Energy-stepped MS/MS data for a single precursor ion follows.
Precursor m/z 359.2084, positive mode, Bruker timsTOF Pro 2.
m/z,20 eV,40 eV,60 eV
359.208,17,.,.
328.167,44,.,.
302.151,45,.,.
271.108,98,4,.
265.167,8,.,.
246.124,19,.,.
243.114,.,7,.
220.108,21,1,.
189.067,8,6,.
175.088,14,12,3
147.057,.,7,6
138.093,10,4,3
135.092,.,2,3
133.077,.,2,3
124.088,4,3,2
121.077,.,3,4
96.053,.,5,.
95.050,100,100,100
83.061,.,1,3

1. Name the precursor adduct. [M+H]+
2. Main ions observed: 328.167 C18H22N3O3+, 302.151 C16H20N3O3+, 246.124 C13H16N3O2+, 220.108 C11H14N3O2+, 175.088 C10H11N2O+, 138.093 C8H12NO+, 95.050 C6H7O+
3. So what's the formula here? C19H26N4O3
4. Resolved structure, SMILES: CCN(Cc1occc1C)C(=O)C1CCC(=O)N(C)C1c1ccnn1C
